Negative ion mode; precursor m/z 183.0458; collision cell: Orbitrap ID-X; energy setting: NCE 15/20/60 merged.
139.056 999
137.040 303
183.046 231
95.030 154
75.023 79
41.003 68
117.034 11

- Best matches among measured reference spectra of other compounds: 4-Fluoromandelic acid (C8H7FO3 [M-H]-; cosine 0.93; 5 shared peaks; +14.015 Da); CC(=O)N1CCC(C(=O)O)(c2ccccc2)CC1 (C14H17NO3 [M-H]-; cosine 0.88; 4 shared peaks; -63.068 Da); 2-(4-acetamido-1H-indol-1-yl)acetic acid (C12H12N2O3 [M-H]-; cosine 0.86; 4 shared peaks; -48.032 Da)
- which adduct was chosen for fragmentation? [M-H]-
- Possible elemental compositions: C7H11F3S (-1.5 ppm), C6H14Cl2N2 (-1.8 ppm), C4H10ClFN4O (+2.0 ppm), C9H9FO3 (-2.7 ppm), C12H8O2 (+3.5 ppm); 6 CHNOPSFCl formulas within 5 ppm
- Which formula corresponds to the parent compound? C9H9FO3
- Please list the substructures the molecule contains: carboxylic acid, alcohol, benzene ring, aryl fluoride
- What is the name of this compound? 2-(3-fluorophenyl)-2-hydroxypropanoic acid
- Best-matching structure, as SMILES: CC(O)(C(=O)O)c1cccc(F)c1
